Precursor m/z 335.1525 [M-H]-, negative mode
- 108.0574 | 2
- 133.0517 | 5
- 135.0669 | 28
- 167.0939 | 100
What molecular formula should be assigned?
C19H20N4O2
Formula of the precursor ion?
C19H19N4O2-
Major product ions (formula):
167.0939 C7H11N4O-, 135.0669 C6H7N4-, 133.0517 C6H5N4-
Functional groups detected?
amide, methoxy, benzene ring, pyrrolidine
SMILES:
COC1CC(c2ncn[nH]2)N(C(=O)Cc2ccc3ccccc3c2)C1
Which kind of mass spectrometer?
Bruker timsTOF Pro 2
Energy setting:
40 eV
Collision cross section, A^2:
257.4
